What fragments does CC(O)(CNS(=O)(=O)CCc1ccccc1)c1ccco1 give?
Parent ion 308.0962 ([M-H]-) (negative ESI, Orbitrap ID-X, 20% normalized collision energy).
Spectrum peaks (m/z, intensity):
| m/z | rel. int. | ion |
|---|---|---|
| 75.986 | 100 | CH2NOS- |
| 140.071 | 96 | C7H10NO2- |
| 204.033 | 95 | C7H10NO4S- |
| 72.045 | 88 | C3H6NO- |
| 70.029 | 46 | C3H4NO- |
| 308.095 | 10 | C15H18NO4S- |
| 48.975 | 4 | HOS- |
| 136.007 | 4 | C3H6NO3S- |
| 186.022 | 2 | C7H8NO3S- |
| 184.061 | 2 |  |
